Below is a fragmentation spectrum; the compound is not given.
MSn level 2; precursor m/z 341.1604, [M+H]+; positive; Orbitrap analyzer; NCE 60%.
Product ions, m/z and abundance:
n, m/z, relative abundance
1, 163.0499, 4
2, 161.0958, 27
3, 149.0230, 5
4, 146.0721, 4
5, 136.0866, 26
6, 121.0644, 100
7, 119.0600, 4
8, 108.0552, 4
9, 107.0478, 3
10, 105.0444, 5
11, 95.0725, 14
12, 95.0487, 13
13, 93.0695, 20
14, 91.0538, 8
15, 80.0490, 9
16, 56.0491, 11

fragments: 136.0866 C7H10N3+, 121.0644 C8H9O+, 95.0725 C6H9N+, 95.0487 C6H7O+, 93.0695 C7H9+, 91.0538 C7H7+, 80.0490 C5H6N+, 56.0491 C3H6N+
formula: C18H20N4O3
groups: amide; benzene ring
smiles: CCn1cccc1-c1noc(CNC(=O)C(C)Oc2ccccc2)n1
